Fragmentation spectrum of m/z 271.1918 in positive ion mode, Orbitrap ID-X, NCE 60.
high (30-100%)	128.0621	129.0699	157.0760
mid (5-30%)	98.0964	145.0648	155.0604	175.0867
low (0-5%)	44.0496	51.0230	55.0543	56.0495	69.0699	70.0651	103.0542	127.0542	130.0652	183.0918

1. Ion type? [M+H]+
2. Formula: C16H22N4
3. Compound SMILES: CC1CC(N)CCN1Cc1cc(-c2ccccc2)n[nH]1
